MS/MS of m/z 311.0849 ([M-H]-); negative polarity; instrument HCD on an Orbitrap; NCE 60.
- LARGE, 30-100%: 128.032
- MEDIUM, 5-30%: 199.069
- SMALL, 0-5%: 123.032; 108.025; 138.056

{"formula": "C14H14F2N2O4", "fragments": "199.069 C9H9F2N2O-; 128.032 C6H4F2N-; 123.032 C6H5NO2-", "rdbe": "8", "groups": "carboxylic acid; amide; benzene ring; aryl fluoride", "smiles": "c1c(F)cc(F)cc1NC(=O)CN(C)C(=O)C1CC1C(=O)O"}
